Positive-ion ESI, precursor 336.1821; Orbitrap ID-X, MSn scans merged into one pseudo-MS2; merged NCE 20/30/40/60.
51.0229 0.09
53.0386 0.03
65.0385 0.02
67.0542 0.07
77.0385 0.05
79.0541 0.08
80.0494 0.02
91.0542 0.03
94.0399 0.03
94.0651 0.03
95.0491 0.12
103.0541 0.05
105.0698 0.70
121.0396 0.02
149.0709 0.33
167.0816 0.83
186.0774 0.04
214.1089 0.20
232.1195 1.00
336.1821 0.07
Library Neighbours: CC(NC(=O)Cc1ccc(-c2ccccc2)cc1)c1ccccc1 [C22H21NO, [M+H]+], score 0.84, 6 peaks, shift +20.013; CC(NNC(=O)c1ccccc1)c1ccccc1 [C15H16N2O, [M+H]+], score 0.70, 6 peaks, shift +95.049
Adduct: [M+H]+
Neutral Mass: 335.1746
Formula: C19H21N5O
Precursor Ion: C19H22N5O+
Fragments: 232.1195 C11H14N5O+; 214.1089 C11H12N5+; 186.0774 C9H8N5+; 149.0709 C8H9N2O+; 105.0698 C8H9+; 103.0541 C8H7+; 79.0541 C6H7+; 77.0385 C6H5+
Smiles: CC(c1ccccc1)n1ccc(NC(=O)c2n[nH]c3c2CCCC3)n1
